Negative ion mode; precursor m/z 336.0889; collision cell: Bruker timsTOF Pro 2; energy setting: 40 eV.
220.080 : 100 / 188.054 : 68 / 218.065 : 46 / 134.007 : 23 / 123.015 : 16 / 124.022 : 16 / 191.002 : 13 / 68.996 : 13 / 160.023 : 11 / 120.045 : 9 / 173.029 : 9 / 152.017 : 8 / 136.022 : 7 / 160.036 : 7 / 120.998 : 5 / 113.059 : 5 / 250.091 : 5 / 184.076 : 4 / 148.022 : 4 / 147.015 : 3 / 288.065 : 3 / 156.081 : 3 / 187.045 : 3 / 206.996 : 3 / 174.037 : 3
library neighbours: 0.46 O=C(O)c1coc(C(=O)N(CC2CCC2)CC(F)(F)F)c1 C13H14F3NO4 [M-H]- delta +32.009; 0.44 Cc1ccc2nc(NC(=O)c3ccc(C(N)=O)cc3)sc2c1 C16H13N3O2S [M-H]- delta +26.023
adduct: [M-H]-
candidate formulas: C14H18F3NO3S (+0.7 ppm), C12H21ClN3O4P (+1.1 ppm), C17H20FNOS2 (-2.5 ppm), C9H22ClF2N5S2 (-3.4 ppm), C8H19F3N5O2PS (+3.7 ppm); 76 CHNOPSFCl formulas within 10 ppm
formula: C14H18F3NO3S
smiles: O1CCC(CO)(CNc2ccccc2S(=O)C(F)(F)F)CC1
name: (4-{[(2-trifluoromethanesulfinylphenyl)amino]methyl}oxan-4-yl)methanol
